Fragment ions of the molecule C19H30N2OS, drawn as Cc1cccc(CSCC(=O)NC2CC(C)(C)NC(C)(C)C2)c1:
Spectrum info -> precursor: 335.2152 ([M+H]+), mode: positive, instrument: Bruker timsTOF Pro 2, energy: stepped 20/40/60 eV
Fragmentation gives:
335.216 ... 999 C19H31N2OS+; 105.070 ... 488 C8H9+; 84.081 ... 411 C5H10N+; 123.117 ... 283 C9H15+; 262.127 ... 241 C15H20NOS+; 81.070 ... 138 C6H9+; 318.189 ... 101 C19H28NOS+; 79.054 ... 63 C6H7+
Ion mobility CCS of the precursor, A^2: 178.2
